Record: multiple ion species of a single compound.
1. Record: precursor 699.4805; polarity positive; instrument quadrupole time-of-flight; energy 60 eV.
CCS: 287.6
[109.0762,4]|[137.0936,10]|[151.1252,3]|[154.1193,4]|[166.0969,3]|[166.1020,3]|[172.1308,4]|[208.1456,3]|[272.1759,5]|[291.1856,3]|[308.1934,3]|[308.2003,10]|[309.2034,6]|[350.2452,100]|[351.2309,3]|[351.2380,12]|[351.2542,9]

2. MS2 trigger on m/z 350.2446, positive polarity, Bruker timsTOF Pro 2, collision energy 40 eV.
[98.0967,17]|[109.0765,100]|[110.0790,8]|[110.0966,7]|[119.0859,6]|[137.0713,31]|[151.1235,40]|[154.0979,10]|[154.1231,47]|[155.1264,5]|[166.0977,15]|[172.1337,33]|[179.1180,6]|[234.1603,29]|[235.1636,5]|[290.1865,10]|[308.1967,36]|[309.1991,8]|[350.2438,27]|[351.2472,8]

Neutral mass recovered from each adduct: 349.2366 from 699.4805 as [2M+H]+, 349.2373 from 350.2446 as [M+H]+.
{"formula": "C19H31N3O3", "fragments": "from the [M+H]+ precursor, 308.1967 C16H26N3O3+; 172.1337 C9H18NO2+; 154.1231 C9H16NO+; 151.1235 C9H15N2+; 109.0765 C6H9N2+", "name": "2-[3,5-dimethyl-1-(propan-2-yl)-1H-pyrazol-4-yl]-1-{4-hydroxy-1-oxa-9-azaspiro[5.5]undecan-9-yl}ethan-1-one", "smiles": "Cc1nn(C(C)C)c(C)c1CC(=O)N1CCC2(CC1)CC(O)CCO2"}
